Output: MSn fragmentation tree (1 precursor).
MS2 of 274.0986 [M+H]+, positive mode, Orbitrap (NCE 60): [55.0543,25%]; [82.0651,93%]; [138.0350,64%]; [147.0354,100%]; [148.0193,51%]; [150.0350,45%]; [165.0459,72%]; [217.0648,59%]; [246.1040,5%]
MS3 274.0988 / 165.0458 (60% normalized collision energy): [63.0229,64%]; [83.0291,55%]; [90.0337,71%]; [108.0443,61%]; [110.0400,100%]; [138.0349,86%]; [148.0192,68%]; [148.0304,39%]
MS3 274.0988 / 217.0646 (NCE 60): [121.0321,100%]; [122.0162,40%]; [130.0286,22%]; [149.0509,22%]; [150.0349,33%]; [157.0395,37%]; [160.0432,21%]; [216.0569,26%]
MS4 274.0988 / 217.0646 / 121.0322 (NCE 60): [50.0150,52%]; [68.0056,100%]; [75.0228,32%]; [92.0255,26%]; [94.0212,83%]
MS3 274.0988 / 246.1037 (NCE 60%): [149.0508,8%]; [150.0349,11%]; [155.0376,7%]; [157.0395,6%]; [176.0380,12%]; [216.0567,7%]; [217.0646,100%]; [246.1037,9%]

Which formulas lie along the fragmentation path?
C14H13FN3O2+, minus C6H7NO gives C8H6FN2O+
C14H13FN3O2+, minus C3H5O gives C11H8FN3O+
C14H13FN3O2+, minus CO gives C13H13FN3O+
FORMULA	C14H12FN3O2
SMILES	CCCc1nc(-c2nc3cccc(F)c3c(=O)[nH]2)co1
